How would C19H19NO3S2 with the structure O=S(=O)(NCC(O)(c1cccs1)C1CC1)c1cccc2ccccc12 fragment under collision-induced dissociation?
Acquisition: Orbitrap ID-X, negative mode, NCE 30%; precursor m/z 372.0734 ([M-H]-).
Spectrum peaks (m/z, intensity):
64.9696 (80)
82.9953 (146)
191.0158 (308)
206.0266 (144)
288.0682 (999)
